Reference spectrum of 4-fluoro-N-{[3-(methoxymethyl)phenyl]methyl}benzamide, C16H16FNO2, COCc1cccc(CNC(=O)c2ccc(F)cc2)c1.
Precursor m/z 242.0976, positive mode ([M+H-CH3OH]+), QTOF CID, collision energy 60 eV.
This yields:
productMz: [73.0074,74.0151,75.0231,91.0544,95.0294,118.0653,123.0245,183.0619]
i: [2,17,39,6,100,2,9,3]
CCS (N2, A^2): 150.6
